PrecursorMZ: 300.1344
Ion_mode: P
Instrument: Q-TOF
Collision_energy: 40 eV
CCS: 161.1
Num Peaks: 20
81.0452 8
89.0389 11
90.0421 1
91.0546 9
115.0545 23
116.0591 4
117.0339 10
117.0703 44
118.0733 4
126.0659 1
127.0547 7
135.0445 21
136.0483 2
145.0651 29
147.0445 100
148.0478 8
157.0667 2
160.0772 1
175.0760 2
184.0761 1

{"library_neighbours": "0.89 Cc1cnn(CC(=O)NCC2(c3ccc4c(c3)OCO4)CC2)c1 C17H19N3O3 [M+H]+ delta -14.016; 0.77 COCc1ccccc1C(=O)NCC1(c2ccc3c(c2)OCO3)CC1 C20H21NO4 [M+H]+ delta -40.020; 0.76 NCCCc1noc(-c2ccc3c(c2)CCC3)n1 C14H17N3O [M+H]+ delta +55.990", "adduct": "[M+H]+", "formula": "C16H17N3O3", "fragments": "147.0445 C9H7O2+, 145.0651 C10H9O+, 135.0445 C8H7O2+, 117.0703 C9H9+, 115.0545 C9H7+", "groups": "amide; benzene ring; pyrazole", "smiles": "O=C(Cn1cccn1)NCC1(c2ccc3c(c2)OCO3)CC1"}
